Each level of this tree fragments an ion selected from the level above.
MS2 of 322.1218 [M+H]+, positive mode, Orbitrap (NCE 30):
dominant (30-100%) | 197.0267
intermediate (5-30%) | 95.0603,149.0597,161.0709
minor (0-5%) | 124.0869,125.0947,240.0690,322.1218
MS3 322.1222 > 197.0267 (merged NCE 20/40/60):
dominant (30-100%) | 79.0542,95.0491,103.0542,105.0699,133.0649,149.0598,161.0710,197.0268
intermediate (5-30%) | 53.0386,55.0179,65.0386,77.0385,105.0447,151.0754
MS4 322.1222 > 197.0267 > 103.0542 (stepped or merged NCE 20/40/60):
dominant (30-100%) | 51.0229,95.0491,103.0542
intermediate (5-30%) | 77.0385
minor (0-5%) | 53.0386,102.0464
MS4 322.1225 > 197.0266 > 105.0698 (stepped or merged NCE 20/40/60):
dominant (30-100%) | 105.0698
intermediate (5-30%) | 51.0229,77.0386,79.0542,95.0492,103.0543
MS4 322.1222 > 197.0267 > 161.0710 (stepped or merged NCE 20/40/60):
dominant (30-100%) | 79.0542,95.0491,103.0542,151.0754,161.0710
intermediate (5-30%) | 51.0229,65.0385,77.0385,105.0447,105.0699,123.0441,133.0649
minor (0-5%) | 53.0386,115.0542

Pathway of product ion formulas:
C15H20N3O3S+ -(C6H11N3)-> C9H9O3S+ -(CH2O3S)-> C8H7+
C15H20N3O3S+ -(C6H11N3)-> C9H9O3S+ -(CO3S)-> C8H9+
{"formula": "C15H19N3O3S", "smiles": "c1c(S(=O)(=O)N(C)Cc2cnn(C)c2)ccc2c1CC(C)O2"}
